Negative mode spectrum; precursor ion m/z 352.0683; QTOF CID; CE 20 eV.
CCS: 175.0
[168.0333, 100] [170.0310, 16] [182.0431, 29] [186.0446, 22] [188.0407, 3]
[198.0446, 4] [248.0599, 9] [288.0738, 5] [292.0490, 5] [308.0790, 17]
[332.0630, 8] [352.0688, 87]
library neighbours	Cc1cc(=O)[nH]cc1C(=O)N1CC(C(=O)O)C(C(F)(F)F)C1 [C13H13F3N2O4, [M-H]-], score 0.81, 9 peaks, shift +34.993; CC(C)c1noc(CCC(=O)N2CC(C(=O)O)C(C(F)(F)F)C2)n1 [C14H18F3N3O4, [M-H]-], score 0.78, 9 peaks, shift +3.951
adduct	[M-H]-
candidate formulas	C13H15ClF3N3O3 (+0.5 ppm), C11H23Cl2FNO4P (+8.5 ppm), C19H15NO4S (+9.6 ppm); 106 CHNOPSFCl formulas within 10 ppm
formula	C13H15ClF3N3O3
fragments	332.0630 C13H13ClF2N3O3-, 308.0790 C12H14ClF3N3O-, 248.0599 C12H11ClN3O-, 182.0431 C6H7F3NO2-, 168.0333 C7H7ClN3-
smiles	Cc1nn(CC(=O)N2CC(C(=O)O)C(C(F)(F)F)C2)c(C)c1Cl
